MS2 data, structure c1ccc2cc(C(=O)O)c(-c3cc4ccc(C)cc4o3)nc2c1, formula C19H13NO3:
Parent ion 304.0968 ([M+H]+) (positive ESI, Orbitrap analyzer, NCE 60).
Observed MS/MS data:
strong (>30%): 230.096 258.091
medium (5-30%): 229.089 286.086
weak (<5%): 119.049 202.078 203.085 217.089 228.081 243.068 257.083 261.078
